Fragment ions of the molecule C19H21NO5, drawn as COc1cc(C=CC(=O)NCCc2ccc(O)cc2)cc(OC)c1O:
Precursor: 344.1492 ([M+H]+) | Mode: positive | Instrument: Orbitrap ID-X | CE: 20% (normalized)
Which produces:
- 0-5%: 121.065
- 5-30%: 175.039, 344.149
- 30-100%: 207.065
